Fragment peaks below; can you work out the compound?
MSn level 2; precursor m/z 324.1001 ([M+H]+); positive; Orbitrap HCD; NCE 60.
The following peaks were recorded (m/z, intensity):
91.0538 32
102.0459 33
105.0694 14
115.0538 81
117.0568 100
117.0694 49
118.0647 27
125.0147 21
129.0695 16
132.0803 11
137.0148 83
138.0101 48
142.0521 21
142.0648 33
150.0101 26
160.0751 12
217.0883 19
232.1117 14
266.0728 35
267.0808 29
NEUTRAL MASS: 323.0938
FORMULA: C17H14ClN5
RDBE: 13
SMILES: Cc1ccc(C2C=C(c3ccc(Cl)cc3)Nc3nnnn32)cc1
